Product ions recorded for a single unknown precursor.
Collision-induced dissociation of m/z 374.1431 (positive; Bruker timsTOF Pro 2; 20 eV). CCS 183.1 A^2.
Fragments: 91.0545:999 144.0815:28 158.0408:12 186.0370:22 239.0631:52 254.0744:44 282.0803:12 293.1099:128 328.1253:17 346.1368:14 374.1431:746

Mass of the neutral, [M+H]+ basis: 374.1431 - 1.0073 = 373.1358 Da
Mass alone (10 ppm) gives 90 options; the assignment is C18H17F2N5O2, error +2.1 ppm, RDBE 12.
The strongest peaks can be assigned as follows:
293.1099 C15H15F2N2O2+, loss of C3H3N3
91.0545 C7H7+, loss of C11H11F2N5O2; benzyl/tropylium
Matched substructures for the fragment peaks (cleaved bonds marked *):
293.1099 *N(Cc1ccccc1)C(=O)c1cccc(OCC(F)F)n1
91.0545 *Cc1ccccc1
Result: N-benzyl-6-(2,2-difluoroethoxy)-N-[(1H-1,2,3-triazol-4-yl)methyl]pyridine-2-carboxamide | C18H17F2N5O2 | c1cccc(CN(Cc2c[nH]nn2)C(=O)c2cccc(OCC(F)F)n2)c1
